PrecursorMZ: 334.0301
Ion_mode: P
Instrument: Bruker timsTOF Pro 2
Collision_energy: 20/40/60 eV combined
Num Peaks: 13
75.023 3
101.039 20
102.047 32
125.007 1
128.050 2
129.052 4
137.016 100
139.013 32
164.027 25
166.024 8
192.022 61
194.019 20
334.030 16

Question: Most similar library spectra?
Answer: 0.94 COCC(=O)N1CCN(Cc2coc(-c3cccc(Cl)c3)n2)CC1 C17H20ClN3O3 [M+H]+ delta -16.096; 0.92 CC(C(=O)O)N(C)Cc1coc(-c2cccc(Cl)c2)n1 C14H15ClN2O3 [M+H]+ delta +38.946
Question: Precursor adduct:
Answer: [M+H]+
Question: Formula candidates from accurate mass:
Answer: C16H12ClNO3S (+0.5 ppm), C9H18Cl2N3O2PS (-1.9 ppm), C19H8FNO2S (-9.5 ppm); 96 CHNOPSFCl formulas within 10 ppm
Question: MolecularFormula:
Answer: C16H12ClNO3S
Question: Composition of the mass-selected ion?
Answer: C16H13ClNO3S+
Question: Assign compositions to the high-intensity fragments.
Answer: 192.022 C10H7ClNO+; 164.027 C9H7ClN+; 75.023 C6H3+
Question: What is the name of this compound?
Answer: 4-[(benzenesulfonyl)methyl]-2-(3-chlorophenyl)-1,3-oxazole
Question: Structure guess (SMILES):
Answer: O=S(=O)(Cc1coc(-c2cccc(Cl)c2)n1)c1ccccc1
